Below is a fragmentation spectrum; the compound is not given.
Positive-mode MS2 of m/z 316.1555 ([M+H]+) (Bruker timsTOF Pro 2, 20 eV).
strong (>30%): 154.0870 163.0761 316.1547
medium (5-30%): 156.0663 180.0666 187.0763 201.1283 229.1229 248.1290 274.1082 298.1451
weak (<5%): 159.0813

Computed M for [M+H]+: 316.1555 - 1.0073 = 315.1482
10 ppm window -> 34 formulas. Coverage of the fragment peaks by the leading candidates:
C18H21NO4 +3.7 ppm, 100%
C13H22ClN5O2 +6.4 ppm, 89%
C12H22N5O3P +7.0 ppm, 96%
C13H19F2N5O2 -7.8 ppm, 82%
C11H18FN7O3 +8.6 ppm, 96%
Given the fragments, C18H21NO4 is the most plausible formula (+3.7 ppm; RDBE 9).
Peak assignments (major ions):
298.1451 C18H20NO3+, loss of water (H2O)
248.1290 C14H18NO3+, loss of C4H4O
180.0666 C9H10NO3+, loss of C9H12O
163.0761 C10H11O2+, loss of C8H11NO2
154.0870 C8H12NO2+, loss of C10H10O2
Which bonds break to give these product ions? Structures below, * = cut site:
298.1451 *c1cc(C(C)C)ccc1C(=O)N1CCOC(c2ccco2)C1
248.1290 *C1CN(C(=O)c2ccc(C(C)C)cc2O)CCO1
180.0666 *C(=O)N1CCOC(c2ccco2)C1
163.0761 *C(=O)c1ccc(C(C)C)cc1O
Thus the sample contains 2-[2-(furan-2-yl)morpholine-4-carbonyl]-5-(propan-2-yl)phenol (C18H21NO4), drawn as CC(C)c1ccc(C(=O)N2CCOC(c3ccco3)C2)c(O)c1.
